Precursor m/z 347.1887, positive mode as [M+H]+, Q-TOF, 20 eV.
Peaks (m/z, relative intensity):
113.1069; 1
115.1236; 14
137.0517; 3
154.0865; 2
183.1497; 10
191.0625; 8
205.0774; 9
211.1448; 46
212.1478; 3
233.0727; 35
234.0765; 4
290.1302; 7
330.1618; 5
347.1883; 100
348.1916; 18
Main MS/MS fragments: 233.0727 C12H10FN2O2+; 183.1497 C10H19N2O+; 115.1236 C6H15N2+. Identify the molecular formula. C18H23FN4O2. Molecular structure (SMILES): CC1CN(C(=O)CCCc2nc(-c3ccc(F)cc3)no2)CC(C)N1. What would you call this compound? 1-(3,5-dimethylpiperazin-1-yl)-4-[3-(4-fluorophenyl)-1,2,4-oxadiazol-5-yl]butan-1-one.
